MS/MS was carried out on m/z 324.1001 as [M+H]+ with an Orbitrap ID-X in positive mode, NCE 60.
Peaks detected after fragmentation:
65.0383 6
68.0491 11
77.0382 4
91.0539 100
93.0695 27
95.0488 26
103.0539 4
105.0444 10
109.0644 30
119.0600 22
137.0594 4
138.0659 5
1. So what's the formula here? C14H17N3O4S
2. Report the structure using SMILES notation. COc1ccc(C)cc1S(=O)(=O)N1CCC(c2ncon2)C1
